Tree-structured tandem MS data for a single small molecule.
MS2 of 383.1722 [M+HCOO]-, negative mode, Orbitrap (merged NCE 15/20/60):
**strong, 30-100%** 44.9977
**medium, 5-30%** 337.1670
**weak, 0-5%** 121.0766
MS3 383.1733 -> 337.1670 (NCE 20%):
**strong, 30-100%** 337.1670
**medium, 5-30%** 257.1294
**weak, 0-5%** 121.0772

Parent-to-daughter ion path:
C20H23N4O4- -(CH2O2)-> C19H21N4O2-
Question: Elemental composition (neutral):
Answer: C19H22N4O2
Question: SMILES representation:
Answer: O=C(NCc1ccc(N2CCCC2=O)cc1)C1CCn2cncc2C1
